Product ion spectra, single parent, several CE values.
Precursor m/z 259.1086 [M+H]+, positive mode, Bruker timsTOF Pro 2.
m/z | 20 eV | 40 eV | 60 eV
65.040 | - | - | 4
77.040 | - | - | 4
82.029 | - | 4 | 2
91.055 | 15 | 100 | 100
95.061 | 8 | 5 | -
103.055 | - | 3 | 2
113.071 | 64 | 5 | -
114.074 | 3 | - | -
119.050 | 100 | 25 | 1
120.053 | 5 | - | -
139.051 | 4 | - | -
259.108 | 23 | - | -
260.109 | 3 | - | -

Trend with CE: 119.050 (C8H7O+) dominant early, 91.055 (C7H7+) dominant late.
1. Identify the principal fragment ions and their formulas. 119.050 C8H7O+, 113.071 C5H9N2O+, 91.055 C7H7+
2. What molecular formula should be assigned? C14H14N2O3
3. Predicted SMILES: N1(C(=O)C2Cc3ccccc3O2)CC(O)(CC#N)C1
